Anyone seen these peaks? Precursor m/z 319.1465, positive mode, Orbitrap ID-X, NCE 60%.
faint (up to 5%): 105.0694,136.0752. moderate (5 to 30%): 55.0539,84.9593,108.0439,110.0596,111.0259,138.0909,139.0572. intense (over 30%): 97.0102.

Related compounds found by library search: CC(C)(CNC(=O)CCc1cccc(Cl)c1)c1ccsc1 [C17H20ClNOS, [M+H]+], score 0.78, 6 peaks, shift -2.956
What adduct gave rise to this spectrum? [M+H]+
Possible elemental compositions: C17H22N2O2S (-3.1 ppm), C8H24FN6O2PS (-3.4 ppm), C17H19FN2O3 (+3.9 ppm); 23 CHNOPSFCl formulas within 5 ppm
What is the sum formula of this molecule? C17H22N2O2S
Determine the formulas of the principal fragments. 139.0572 C8H11S+, 111.0259 C6H7S+, 55.0539 C4H7+
2D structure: CCOc1ccc(NC(=O)NCC(C)(C)c2ccsc2)cc1
